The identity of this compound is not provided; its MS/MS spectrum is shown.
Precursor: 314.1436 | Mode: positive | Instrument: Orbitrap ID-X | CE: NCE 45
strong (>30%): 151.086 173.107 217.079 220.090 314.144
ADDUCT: [M+H]+
FORMULA: C16H19N5S
SMILES: Cc1cc(N)n(-c2nc(C)nc3sc4c(c23)CCC(C)C4)n1
